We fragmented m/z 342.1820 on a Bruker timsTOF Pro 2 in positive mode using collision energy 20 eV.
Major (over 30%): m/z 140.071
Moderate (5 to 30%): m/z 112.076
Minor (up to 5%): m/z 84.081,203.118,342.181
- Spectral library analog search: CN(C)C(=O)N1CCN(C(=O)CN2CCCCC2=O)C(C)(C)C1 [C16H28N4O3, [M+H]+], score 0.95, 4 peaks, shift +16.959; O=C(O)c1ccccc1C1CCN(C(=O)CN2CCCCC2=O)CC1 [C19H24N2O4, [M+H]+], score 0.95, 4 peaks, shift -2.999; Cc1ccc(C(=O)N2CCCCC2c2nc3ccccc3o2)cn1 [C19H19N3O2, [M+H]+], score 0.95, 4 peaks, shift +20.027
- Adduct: [M+H]+
- What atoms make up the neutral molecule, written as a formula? C19H23N3O3
- Informative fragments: 84.081 = tetrahydropyridinium (piperidine type)
- Elucidated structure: c1ccc2oc(C3CCCCN3C(=O)CN3CCCCC3=O)nc2c1
- What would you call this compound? 1-{2-[2-(1,3-benzoxazol-2-yl)piperidin-1-yl]-2-oxoethyl}piperidin-2-one
